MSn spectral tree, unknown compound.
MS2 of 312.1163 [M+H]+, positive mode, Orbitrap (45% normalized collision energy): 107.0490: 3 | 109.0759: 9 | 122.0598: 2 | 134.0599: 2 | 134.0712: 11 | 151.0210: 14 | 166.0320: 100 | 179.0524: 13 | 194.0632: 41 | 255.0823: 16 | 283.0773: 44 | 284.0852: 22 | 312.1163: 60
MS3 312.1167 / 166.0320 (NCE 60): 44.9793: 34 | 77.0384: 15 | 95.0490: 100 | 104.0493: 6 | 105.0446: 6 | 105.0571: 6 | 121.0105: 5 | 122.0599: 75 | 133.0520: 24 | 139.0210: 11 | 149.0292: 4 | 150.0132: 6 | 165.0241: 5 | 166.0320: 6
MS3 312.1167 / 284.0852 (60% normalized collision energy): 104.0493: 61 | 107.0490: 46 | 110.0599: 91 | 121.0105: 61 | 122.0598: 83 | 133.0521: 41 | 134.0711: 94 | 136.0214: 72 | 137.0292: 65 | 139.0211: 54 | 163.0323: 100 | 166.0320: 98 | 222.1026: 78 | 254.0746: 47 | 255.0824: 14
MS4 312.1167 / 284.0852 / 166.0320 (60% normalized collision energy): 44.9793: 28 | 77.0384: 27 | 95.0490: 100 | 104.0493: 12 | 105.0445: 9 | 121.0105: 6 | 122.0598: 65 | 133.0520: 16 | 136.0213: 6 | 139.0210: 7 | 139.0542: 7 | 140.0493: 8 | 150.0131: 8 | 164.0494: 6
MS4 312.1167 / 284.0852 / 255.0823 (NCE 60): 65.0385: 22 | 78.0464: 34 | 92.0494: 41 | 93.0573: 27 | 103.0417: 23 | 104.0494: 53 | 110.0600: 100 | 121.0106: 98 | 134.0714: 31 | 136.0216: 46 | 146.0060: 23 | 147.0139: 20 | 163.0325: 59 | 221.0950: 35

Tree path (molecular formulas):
C17H18N3OS+, minus C2H4 gives C15H14N3OS+, minus CHO gives C14H13N3S+
Question: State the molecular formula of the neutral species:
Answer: C17H17N3OS
Question: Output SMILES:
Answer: c1sc(Nc2cc(C)ccn2)nc1-c1ccc(OCC)cc1
